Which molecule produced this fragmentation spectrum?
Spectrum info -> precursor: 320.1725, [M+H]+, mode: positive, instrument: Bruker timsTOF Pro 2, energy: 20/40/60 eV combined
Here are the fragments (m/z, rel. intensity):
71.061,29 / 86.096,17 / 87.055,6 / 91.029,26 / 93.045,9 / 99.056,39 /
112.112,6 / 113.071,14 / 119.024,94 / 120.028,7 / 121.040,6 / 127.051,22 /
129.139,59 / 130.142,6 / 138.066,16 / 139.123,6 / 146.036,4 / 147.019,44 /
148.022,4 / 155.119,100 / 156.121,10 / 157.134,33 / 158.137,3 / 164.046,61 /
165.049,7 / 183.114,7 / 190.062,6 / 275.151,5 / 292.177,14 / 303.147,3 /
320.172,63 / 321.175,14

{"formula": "C15H21N5O3", "groups": "amide; lactam; urea; pyridine; piperazine", "smiles": "CC(C)CC1C(=O)NCCN1C(=O)Nc1cccc(C(N)=O)n1"}
